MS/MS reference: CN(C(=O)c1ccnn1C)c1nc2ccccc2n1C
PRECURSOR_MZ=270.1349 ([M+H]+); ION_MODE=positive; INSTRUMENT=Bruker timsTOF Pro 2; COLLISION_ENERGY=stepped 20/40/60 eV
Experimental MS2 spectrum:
strong (>30%): 122.072 [C6H8N3+] 109.040 [C5H5N2O+] 270.135 [C14H16N5O+]
medium (5-30%): 95.061
weak (<5%): 81.045 [C4H5N2+] 106.040 [C5H4N3+] 160.088 [C9H10N3+] 107.048
CCS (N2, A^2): 160.7
